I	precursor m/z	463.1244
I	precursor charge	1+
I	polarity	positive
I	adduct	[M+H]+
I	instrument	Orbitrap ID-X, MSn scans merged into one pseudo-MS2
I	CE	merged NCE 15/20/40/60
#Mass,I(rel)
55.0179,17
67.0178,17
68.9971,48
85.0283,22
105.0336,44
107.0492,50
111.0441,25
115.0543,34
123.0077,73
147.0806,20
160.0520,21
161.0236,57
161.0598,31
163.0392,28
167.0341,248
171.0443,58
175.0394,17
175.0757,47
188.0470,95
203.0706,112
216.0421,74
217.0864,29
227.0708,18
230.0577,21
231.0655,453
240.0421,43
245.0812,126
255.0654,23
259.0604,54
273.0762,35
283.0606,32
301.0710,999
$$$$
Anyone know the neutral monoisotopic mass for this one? 462.1162. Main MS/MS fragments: 301.0710 C16H13O6+; 259.0604 C14H11O5+; 216.0421 C12H8O4+; 167.0341 C8H7O4+; 161.0236 C9H5O3+; 123.0077 C6H3O3+; 107.0492 C7H7O+; 68.9971 C3HO2+. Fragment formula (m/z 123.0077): C6H3O3+. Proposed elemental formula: C22H22O11. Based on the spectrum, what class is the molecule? O-methylated isoflavonoids. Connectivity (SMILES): c12c(O)cc(OC)cc1occ(-c1ccc(O)cc1OC1OC(CO)C(O)C(O)C1O)c2=O.
